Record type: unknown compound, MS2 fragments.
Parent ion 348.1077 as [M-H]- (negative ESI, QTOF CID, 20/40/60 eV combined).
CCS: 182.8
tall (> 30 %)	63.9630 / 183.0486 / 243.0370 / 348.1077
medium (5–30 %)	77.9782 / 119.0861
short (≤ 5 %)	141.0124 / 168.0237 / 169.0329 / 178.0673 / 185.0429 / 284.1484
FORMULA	C18H20FNO3S
SMILES	c1c(CNC(=O)CS(=O)(=O)Cc2cccc(C)c2)ccc(C)c1F
